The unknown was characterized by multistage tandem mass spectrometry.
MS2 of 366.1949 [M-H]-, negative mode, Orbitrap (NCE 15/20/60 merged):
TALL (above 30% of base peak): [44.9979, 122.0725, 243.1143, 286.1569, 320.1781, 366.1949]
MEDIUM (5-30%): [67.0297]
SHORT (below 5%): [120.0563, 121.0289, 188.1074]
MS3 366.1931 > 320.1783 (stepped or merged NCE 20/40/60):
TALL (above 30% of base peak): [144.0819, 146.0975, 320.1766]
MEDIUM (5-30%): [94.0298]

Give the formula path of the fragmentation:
C20H24N5O2- -(H2N2O)-> C20H22N3O-
MolecularFormula:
C20H25N5O2
Best-matching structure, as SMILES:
O=C(NCc1ccc(C(=O)N2CCCCC2)cc1)N1CCn2cncc2C1
